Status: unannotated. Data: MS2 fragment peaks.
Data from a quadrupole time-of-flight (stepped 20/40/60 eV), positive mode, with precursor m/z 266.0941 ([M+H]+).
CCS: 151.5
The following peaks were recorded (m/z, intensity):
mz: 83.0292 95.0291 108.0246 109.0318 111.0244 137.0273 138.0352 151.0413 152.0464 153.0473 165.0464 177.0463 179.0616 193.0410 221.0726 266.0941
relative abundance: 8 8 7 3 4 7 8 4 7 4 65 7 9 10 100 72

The [M+H]+ assignment implies a neutral mass of 266.0941 - 1.0073 = 265.0868 Da.
Within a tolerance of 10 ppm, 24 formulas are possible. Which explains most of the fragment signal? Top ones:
C13H16NO3P +0.2 ppm, 66%
C12H12FN3O3 +2.1 ppm, 93%
C7H13ClFN7O +5.3 ppm, 37%
C7H15N5O4S +8.9 ppm, 19%
Under C12H12FN3O3, m/z 108.0246 reads as C6H3FN+; under C13H16NO3P it has no valid formula.
Highest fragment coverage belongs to C12H12FN3O3, which deviates by +2.1 ppm and has RDBE 8.
Interpreting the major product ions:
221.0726 C11H10FN2O2+, loss of formamide (or NH3 + CO) (CH3NO)
193.0410 C9H6FN2O2+, loss of C3H7NO
179.0616 C9H8FN2O+, loss of C3H5NO2
177.0463 C9H6FN2O+, loss of C3H7NO2
165.0464 C8H6FN2O+, loss of C4H7NO2
153.0473 C7H6FN2O+, loss of C5H7NO2
138.0352 C7H5FNO+, loss of C5H8N2O2
137.0273 C7H4FNO+, loss of C5H9N2O2
108.0246 C6H3FN+, loss of C6H10N2O3
Putative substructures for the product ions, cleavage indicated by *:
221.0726 *C1CN(c2nc3c(F)cccc3o2)CCO1
193.0410 *OCCN(*)c1nc2c(F)cccc2o1
153.0473 *N(*)c1nc2c(F)cccc2o1
138.0352 *c1nc2c(F)cccc2o1
The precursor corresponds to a C12H12FN3O3 species with structure NC(=O)C1CN(c2nc3c(F)cccc3o2)CCO1.
Closely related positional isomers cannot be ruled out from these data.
